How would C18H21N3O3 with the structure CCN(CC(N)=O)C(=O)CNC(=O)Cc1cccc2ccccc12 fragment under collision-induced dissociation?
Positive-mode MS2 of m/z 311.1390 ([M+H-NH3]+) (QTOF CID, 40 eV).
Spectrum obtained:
{"moz": [141.071, 153.070, 154.067, 169.067, 170.098],
 "height": [1.00, 0.19, 0.02, 0.05, 0.22]}
CCS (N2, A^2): 170.1
